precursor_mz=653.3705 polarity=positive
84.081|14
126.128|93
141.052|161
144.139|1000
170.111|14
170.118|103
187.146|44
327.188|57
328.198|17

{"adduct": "[2M+H]+", "formula": "C17H24F2N2O2", "fragments": "327.188 C17H25F2N2O2+; 187.146 C9H19N2O2+; 170.118 C9H16NO2+; 144.139 C8H18NO+; 126.128 C8H16N+", "smiles": "CCC1(CO)CCN(C(=O)NC(C)c2ccc(F)cc2F)CC1", "instrument": "Bruker timsTOF Pro 2", "collision_energy": "60 eV", "ccs": "250.3"}
